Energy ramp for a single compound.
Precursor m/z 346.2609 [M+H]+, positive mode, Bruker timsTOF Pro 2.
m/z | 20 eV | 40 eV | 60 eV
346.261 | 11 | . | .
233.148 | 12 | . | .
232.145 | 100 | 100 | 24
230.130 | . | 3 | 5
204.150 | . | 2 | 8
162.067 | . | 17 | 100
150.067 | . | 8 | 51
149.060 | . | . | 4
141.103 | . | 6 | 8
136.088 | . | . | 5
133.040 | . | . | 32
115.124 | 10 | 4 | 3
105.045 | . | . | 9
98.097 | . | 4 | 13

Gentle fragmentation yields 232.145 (C13H18N3O+) as the main ion, while stronger fragmentation makes 162.067 (C8H8N3O+) the main ion.
{"formula": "C19H31N5O", "smiles": "Cc1cc(NC(=O)NCC2CCCNC2)cnc1N1CCCCC1C"}
